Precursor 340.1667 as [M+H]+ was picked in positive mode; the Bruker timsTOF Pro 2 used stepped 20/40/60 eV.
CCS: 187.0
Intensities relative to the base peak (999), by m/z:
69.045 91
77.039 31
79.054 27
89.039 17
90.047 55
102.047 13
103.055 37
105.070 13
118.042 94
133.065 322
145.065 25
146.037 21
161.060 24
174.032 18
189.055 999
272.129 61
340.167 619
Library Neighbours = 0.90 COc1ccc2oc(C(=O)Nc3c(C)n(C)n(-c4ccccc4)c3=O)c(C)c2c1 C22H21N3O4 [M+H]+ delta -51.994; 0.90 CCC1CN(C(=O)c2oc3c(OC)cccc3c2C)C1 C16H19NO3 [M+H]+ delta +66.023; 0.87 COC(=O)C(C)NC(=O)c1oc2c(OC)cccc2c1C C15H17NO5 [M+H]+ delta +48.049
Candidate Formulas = C19H21N3O3 (+3.3 ppm), C17H18FN7 (-4.0 ppm), C9H25N9OS2 (-8.6 ppm); 44 CHNOPSFCl formulas within 10 ppm
Formula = C19H21N3O3
Precursor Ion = C19H22N3O3+
Fragments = 272.129 C16H18NO3+; 189.055 C11H9O3+; 133.065 C9H9O+; 118.042 C6H4N3+; 103.055 C8H7+; 77.039 C6H5+; 69.045 C3H5N2+
Groups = amide, methoxy, benzene ring, furan, imidazole
Smiles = COc1ccc2oc(C(=O)NC3CCCC3n3ccnc3)c(C)c2c1
